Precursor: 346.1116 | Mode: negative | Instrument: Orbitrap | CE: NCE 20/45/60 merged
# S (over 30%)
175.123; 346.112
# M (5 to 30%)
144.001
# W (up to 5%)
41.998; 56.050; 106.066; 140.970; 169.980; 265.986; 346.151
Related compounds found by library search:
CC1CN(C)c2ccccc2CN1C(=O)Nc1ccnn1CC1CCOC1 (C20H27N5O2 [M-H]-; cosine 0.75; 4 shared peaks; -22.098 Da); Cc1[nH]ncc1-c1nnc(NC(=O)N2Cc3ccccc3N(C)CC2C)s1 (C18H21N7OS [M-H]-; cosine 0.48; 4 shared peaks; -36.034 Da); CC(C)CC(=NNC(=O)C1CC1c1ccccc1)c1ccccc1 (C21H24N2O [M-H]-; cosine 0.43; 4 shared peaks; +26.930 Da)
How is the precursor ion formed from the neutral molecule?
[M-H]-
Possible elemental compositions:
C11H16ClF2N9 (+1.0 ppm), C8H17ClF3N9O (-2.3 ppm), C17H19FN3O2P (-2.9 ppm), C11H24ClFN3O4P (+3.4 ppm), C18H19ClFN3O (-3.4 ppm); 37 CHNOPSFCl formulas within 5 ppm
Deduce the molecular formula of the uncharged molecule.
C18H19ClFN3O
Predicted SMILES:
Cc1ccccc1N1CCN(C(=O)Nc2ccc(F)c(Cl)c2)CC1
